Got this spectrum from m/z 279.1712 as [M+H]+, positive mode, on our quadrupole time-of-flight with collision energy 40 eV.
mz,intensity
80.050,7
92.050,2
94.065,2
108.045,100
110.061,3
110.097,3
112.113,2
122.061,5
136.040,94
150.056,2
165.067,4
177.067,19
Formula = C15H22N2O3
Smiles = Cc1cc(C(=O)N2CCCCC(COC)C2)cc(O)n1
Name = 4-[3-(methoxymethyl)azepane-1-carbonyl]-6-methylpyridin-2-ol
